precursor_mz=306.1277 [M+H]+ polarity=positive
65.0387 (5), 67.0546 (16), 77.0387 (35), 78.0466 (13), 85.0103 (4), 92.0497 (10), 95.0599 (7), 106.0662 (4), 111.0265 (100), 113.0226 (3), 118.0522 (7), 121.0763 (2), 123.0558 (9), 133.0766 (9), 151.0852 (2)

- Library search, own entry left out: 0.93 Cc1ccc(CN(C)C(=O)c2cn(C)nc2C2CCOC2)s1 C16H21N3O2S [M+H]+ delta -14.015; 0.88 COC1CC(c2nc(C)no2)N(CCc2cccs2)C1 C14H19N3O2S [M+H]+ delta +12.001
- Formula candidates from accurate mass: C12H20FN3O3S (-1.7 ppm), C15H19N3O2S (+2.1 ppm), C13H21FNO4P (+3.9 ppm), C7H18ClF2N7O2 (+8.4 ppm), C12H21Cl2N5 (+9.9 ppm); 40 CHNOPSFCl formulas within 10 ppm
- Which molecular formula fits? C15H19N3O2S
- What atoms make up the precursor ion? C15H20N3O2S+
- What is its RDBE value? 8
- What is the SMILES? c1(C2CCOC2)nn(C)cc1C(=O)NC(C)c1cccs1
- Instrument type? Bruker timsTOF Pro 2
- Collision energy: 60 eV
- Collision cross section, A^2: 171.4
